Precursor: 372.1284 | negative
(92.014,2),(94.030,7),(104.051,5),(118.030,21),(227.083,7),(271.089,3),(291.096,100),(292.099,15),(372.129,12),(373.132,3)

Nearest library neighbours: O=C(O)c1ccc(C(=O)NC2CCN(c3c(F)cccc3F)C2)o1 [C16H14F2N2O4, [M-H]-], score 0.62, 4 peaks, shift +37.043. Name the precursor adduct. [M-H]-. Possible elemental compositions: C12H25ClFN5O3S (+1.6 ppm), C18H17F2N5O2 (+1.7 ppm), C12H19N7O7 (+2.9 ppm), C12H28ClN5O2S2 (-4.3 ppm), C15H24ClN5O2S (+4.7 ppm); 87 CHNOPSFCl formulas within 10 ppm. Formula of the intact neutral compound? C18H17F2N5O2. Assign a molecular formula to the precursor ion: C18H16F2N5O2-. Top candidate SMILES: O=C(c1cccc(OCC(F)F)n1)N(Cc1ccccc1)Cc1c[nH]nn1. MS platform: Bruker timsTOF Pro 2. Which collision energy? stepped 20/40/60 eV. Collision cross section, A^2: 188.8.
